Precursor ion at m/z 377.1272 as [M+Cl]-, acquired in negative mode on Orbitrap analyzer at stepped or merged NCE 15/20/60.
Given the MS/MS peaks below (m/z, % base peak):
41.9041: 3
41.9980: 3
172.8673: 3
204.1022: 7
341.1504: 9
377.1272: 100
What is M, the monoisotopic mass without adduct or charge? 342.1580. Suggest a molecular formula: C19H22N2O4. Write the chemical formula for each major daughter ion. 341.1504 C19H21N2O4-, 204.1022 C12H14NO2-, 41.9980 CNO-. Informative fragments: 41.9980 = cyanate. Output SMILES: CC(O)(CCc1ccccc1)CNC(=O)Nc1ccc2c(c1)OCO2.
